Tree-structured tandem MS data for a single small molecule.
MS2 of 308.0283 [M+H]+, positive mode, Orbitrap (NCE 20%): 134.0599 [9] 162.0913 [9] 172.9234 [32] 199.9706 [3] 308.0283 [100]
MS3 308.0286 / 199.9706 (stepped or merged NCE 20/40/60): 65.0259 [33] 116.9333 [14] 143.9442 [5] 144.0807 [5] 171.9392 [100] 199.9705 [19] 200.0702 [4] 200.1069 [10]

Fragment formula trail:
C14H15BrNO2+, minus C7H8O gives C7H7BrNO+
MolecularFormula: C14H14BrNO2. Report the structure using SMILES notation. CCN(C(=O)c1ccc(Br)o1)c1cccc(C)c1.
